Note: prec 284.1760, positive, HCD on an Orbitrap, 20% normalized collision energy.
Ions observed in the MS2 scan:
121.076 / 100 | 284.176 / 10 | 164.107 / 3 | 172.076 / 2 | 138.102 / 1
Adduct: [M+H]+
Formula: C17H21N3O
Smiles: CCc1cccc(CC(=O)NC2CCCc3cn[nH]c32)c1
